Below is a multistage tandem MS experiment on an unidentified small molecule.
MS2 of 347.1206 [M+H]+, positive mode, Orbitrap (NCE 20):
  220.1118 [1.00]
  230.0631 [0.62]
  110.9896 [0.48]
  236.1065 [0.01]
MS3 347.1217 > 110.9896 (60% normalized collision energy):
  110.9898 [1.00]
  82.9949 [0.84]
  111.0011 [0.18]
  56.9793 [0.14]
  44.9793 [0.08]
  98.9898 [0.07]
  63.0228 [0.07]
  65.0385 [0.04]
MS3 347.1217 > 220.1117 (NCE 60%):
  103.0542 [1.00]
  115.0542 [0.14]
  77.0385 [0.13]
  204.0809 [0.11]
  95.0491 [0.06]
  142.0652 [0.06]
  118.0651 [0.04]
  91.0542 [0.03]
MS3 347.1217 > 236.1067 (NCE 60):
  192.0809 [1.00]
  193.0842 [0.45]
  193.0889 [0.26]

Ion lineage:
C21H19N2OS+ -(C16H16N2)-> C5H3OS+
C21H19N2OS+ -(C5H5NOS)-> C16H14N+
- Composition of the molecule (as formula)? C21H18N2OS
- Compound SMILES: C(=O)(NCC(c1ccccc1)c1c[nH]c2ccccc12)c1cccs1
- Title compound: N-[2-(1H-indol-3-yl)-2-phenylethyl]thiophene-2-carboxamide
